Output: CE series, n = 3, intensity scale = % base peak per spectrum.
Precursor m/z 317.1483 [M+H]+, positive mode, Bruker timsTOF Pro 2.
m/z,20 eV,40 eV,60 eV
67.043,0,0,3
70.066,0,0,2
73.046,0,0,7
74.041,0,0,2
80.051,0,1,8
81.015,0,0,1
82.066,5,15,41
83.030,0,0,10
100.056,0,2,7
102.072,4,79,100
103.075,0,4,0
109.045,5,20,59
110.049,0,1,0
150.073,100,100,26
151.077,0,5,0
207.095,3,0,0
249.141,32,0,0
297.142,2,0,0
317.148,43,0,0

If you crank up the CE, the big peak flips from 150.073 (C6H10F2NO+) to 102.072 (C5H9FN+).
Predicted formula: C15H19F3N2O2. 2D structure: CN(Cc1ccc(F)cc1)C(=O)CN1CCC(OC(F)F)C1. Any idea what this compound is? 2-[(3S)-3-(difluoromethoxy)pyrrolidin-1-yl]-N-[(4-fluorophenyl)methyl]-N-methylacetamide.
